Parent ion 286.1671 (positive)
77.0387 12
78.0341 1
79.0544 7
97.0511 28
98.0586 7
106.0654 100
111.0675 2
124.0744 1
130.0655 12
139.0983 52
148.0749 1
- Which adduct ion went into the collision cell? [M+H]+
- Neutral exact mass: 285.1590
- Formulas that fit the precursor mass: C15H19N5O (+3.0 ppm), C14H24ClN3O (-3.4 ppm), C11H24FNO6 (+3.7 ppm), C12H23N5OS (-8.8 ppm); 14 CHNOPSFCl formulas within 10 ppm
- What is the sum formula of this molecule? C15H19N5O
- Peak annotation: 139.0983 C6H11N4+, 106.0654 C7H8N+, 97.0511 C3H5N4+
- m/z 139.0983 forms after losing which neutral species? C9H9NO
- Substructure-indicative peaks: 77.0387 = phenyl
- Annotation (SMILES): CC(=O)Nc1ccccc1CNc1nnc2n1CCCC2
- Record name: N-{2-[({5H,6H,7H,8H-[1,2,4]triazolo[4,3-a]pyridin-3-yl}amino)methyl]phenyl}acetamide
- MS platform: Bruker timsTOF Pro 2
- Which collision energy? 60 eV
- Collision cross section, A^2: 166.6
